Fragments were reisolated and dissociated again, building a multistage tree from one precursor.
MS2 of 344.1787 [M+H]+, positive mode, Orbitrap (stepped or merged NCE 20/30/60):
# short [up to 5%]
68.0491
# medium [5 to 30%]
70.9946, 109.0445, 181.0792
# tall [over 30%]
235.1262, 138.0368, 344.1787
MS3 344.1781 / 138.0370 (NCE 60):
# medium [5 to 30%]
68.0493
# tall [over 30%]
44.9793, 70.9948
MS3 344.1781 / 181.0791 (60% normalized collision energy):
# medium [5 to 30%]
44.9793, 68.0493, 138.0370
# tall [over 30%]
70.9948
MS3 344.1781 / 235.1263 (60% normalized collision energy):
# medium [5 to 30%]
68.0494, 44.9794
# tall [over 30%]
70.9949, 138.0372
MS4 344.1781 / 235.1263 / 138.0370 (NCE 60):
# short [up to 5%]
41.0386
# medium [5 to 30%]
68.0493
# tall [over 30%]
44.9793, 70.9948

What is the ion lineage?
C19H26N3OS+, minus C12H18N2O gives C7H8NS+
C19H26N3OS+, minus C10H13NO gives C9H13N2S+
C19H26N3OS+, minus C6H7NO gives C13H19N2S+, minus C6H11N gives C7H8NS+
formula: C19H25N3OS
smiles: C1CCN(Cc2csc(C3CC3)n2)CC1COc1cccc(C)n1
